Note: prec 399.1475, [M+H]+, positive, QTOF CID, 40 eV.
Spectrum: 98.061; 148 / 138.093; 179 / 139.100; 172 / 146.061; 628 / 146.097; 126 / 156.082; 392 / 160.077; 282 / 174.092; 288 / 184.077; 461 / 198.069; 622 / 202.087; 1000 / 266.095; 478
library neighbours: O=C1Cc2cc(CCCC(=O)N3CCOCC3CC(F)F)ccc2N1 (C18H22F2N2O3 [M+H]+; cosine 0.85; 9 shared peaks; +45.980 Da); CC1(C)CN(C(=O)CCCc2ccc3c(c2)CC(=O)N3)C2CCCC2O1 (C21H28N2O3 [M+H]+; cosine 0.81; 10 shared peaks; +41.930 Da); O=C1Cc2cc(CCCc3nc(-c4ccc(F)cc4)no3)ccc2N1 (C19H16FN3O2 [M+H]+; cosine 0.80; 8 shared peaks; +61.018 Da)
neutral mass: 398.1397
formula: C22H23ClN2O3
smiles: O=C1Cc2cc(CCCC(=O)N3CCC(Oc4cccc(Cl)c4)C3)ccc2N1
name: 5-{4-[(3R)-3-(3-chlorophenoxy)pyrrolidin-1-yl]-4-oxobutyl}-2,3-dihydro-1H-indol-2-one
